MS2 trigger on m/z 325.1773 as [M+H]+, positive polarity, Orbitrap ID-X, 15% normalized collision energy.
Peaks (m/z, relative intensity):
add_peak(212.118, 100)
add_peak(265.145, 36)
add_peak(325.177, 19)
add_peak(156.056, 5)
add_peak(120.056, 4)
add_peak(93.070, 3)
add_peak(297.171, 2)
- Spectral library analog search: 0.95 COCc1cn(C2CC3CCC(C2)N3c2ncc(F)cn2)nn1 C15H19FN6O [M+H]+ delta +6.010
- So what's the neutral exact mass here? 324.1699
- Possible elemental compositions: C17H20N6O (+0.5 ppm), C14H29FN2OS2 (-1.6 ppm), C16H33ClS2 (-3.7 ppm), C15H30FO2PS (+3.7 ppm), C12H20F4N6 (+4.5 ppm); 19 CHNOPSFCl formulas within 5 ppm
- Formula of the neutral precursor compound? C17H20N6O
- Annotation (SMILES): COCc1cn(C2CC3CCC(C2)N3c2ncccc2C#N)nn1
